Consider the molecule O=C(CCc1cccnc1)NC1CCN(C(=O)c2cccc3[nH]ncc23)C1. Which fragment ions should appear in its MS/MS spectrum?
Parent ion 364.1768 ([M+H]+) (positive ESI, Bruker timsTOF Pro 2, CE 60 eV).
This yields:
> 30 %: 117.045, 145.040
5–30 %: 90.034
≤ 5 %: 106.066
Ion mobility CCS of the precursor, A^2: 181.0
